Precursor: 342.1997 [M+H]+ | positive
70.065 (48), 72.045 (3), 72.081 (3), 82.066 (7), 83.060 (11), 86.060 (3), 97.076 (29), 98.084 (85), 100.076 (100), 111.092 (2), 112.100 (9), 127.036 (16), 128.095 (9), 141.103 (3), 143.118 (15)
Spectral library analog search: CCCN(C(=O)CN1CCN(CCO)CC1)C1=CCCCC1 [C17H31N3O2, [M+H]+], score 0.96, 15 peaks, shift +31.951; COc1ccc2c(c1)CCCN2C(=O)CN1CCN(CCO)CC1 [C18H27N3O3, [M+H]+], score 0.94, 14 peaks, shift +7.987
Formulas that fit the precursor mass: C19H29ClFNO (+0.7 ppm), C15H30F2NO3P (-2.1 ppm), C17H25F2N3O2 (+2.8 ppm), C22H28ClN (+4.1 ppm), C19H32ClNS (-5.8 ppm); 30 CHNOPSFCl formulas within 10 ppm
Chemical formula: C17H25F2N3O2
Annotated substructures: amide; alcohol; tertiary amine; benzene ring; piperazine; aryl fluoride
Inferred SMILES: CC(Cc1c(F)cccc1F)NC(=O)CN1CCN(CCO)CC1
Instrument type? Bruker timsTOF Pro 2
Energy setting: 60 eV
Collision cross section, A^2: 175.0
